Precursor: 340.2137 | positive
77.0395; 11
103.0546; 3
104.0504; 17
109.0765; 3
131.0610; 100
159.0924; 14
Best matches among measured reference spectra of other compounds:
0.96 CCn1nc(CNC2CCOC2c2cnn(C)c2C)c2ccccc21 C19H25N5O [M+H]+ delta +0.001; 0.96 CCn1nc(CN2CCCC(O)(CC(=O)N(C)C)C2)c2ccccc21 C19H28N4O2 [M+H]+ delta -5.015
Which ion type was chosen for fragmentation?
[M+H]+
Formulas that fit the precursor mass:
C19H25N5O (+1.5 ppm), C15H30FNO6 (+2.1 ppm), C19H33NS2 (+2.9 ppm), C14H25F4N5 (+5.4 ppm); 22 CHNOPSFCl formulas within 10 ppm
Write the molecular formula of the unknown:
C19H25N5O
Formula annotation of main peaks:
159.0924 C10H11N2+, 131.0610 C8H7N2+, 104.0504 C7H6N+
In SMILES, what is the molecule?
CCn1nc(CNC2CCOC2c2cn(C)nc2C)c2ccccc21
Instrument:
Bruker timsTOF Pro 2
Which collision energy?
60 eV
Collision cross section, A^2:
187.3
